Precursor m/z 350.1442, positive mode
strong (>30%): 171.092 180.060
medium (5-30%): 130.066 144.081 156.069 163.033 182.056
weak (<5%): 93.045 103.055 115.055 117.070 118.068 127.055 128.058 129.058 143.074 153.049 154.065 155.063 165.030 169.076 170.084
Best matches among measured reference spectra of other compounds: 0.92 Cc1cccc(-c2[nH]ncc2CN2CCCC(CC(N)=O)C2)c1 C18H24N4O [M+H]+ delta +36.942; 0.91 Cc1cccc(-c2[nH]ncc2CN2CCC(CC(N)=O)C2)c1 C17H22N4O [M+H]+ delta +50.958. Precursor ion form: [M+H]+. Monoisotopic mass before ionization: 349.1361. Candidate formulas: C19H19N5S (+2.3 ppm), C10H20ClN9O3 (-2.4 ppm), C15H24FNO5S (+2.9 ppm), C11H26F2N3O3PS (-9.0 ppm); 63 CHNOPSFCl formulas within 10 ppm. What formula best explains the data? C19H19N5S. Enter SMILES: Cc1sc2ncnc(NC(C)c3cccc(-n4cccn4)c3)c2c1C. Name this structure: 5,6-dimethyl-N-{1-[3-(1H-pyrazol-1-yl)phenyl]ethyl}thieno[2,3-d]pyrimidin-4-amine. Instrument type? Bruker timsTOF Pro 2. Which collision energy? 40 eV. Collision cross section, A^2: 185.4.
